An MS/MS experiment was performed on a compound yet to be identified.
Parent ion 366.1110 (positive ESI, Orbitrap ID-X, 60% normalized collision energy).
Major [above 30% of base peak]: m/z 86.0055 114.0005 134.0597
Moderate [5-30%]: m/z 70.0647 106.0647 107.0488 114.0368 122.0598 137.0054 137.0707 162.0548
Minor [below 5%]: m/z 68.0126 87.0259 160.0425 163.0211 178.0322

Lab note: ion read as [M+H]+, so M = 366.1110 - 1.0073 = 365.1037 Da.
Got 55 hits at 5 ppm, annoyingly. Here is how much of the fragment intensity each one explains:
C11H20ClN7O3S +0.1 ppm, 100%
C10H20N7O4PS +0.6 ppm, 100%
C17H20FN3OS2 +1.5 ppm, 98%
C14H21F2N3O2S2 -1.6 ppm, 100%
C16H19N3O5S -2.2 ppm, 100%
Equal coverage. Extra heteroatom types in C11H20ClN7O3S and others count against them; C16H19N3O5S stands (-2.2 ppm, RDBE 9).
Subformula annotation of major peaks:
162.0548 C9H8NO2+, loss of C7H12N2O3S
137.0707 C7H9N2O+, loss of C9H11NO4S
137.0054 C7H5OS+, loss of C9H15N3O4
134.0597 C8H8NO+, loss of C8H12N2O4S
114.0368 C5H8NS+, loss of C11H12N2O5
114.0005 C4H4NOS+, loss of C12H16N2O4
107.0488 C7H7O+, loss of C9H13N3O4S
106.0647 C7H8N+, loss of C9H12N2O5S
70.0647 C4H8N+, loss of C12H12N2O5S
Substructure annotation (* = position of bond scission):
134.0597 *C(=O)C(N)c1ccc(*)cc1
107.0488 *C(*)c1ccc(O)cc1
106.0647 *c1ccc(C(*)N)cc1
Natural-product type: Amino acids and Peptides / β-lactams
Final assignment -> amoxicillin, C16H19N3O5S, CC1(C)SC2C(NC(=O)C(N)c3ccc(O)cc3)C(=O)N2C1C(=O)O
